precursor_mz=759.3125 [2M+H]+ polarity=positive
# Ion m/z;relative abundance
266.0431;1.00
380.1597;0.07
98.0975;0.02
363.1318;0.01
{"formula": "C19H20F3N3O2", "name": "2-methyl-1-(4-{[5-(trifluoromethyl)pyridin-2-yl]oxy}benzoyl)piperidin-4-amine", "smiles": "CC1CC(N)CCN1C(=O)c1ccc(Oc2ccc(C(F)(F)F)cn2)cc1", "instrument": "Bruker timsTOF Pro 2", "collision_energy": "60 eV", "ccs": "271.0"}
